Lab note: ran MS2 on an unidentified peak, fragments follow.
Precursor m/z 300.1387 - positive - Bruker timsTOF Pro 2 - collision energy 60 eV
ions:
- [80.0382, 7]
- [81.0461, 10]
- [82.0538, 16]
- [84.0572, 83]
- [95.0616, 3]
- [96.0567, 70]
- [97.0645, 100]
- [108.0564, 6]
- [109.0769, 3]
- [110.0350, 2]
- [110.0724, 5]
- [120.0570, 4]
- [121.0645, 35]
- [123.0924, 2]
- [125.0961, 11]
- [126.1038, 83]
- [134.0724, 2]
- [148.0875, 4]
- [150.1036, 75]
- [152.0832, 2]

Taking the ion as [M+H]+, the neutral mass is 300.1387 - 1.0073 = 299.1314 Da.
Mass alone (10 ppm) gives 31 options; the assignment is C13H21N3O3S, error +3.5 ppm, RDBE 5.
Assigned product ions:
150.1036 C8H12N3+, loss of C5H10O3S
126.1038 C6H12N3+, loss of C7H10O3S
110.0724 C5H8N3+, loss of C8H14O3S
108.0564 C5H6N3+, loss of C8H16O3S
96.0567 C4H6N3+, loss of C9H16O3S
84.0572 C3H6N3+, loss of C10H16O3S
82.0538 C4H6N2+, loss of C9H16NO3S
81.0461 C4H5N2+, loss of C9H17NO3S
80.0382 C4H4N2+, loss of C9H18NO3S
Confirmed: CCCc1cc(NC(=O)CS(=O)(=O)C2CCCC2)n[nH]1 (C13H21N3O3S).
